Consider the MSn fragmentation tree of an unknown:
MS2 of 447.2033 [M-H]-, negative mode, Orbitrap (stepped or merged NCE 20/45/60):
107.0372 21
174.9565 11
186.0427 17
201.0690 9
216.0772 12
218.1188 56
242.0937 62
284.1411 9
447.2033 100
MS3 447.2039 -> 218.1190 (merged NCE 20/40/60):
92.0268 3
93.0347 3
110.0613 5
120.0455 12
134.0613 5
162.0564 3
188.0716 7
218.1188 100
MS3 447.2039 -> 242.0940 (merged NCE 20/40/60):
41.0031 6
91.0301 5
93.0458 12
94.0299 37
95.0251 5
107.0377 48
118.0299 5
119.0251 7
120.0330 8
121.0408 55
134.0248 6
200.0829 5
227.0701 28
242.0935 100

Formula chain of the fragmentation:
C25H27N4O4- -(C12H11N3O2)-> C13H16NO2-
C25H27N4O4- -(C12H15NO2)-> C13H12N3O2-
Question: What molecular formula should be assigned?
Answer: C25H28N4O4
Question: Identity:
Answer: 1-[1-(4-METHOXYPHENYL)-6-OXO-1,6-DIHYDROPYRIDAZIN-3-YL]-N-[(3-METHOXYPHENYL)METHYL]PIPERIDINE-3-CARBOXAMIDE
Question: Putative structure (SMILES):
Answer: COc1ccc(-n2nc(N3CCCC(C(=O)NCc4cccc(OC)c4)C3)ccc2=O)cc1
